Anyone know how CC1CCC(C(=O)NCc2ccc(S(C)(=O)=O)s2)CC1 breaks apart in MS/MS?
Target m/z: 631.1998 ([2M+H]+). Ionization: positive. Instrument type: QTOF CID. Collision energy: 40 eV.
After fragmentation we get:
strong (>30%): 316.1043
medium (5-30%): 97.1022 125.0972 126.1285 174.9890
weak (<5%): 113.0063 154.1238
